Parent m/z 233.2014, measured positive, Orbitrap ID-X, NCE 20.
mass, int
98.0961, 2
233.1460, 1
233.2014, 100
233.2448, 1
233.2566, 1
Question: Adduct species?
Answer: [M+H]+
Question: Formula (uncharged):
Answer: C15H24N2
Question: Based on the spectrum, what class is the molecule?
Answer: Lupin alkaloids / Aloperine and related alkaloids
Question: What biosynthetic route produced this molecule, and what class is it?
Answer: Alkaloids; Lysine alkaloids
Question: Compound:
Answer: Aloperine
Question: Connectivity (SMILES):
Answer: C1=C2CCCNC2C2CC1C1CCCCN1C2
Question: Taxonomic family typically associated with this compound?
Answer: Fabaceae
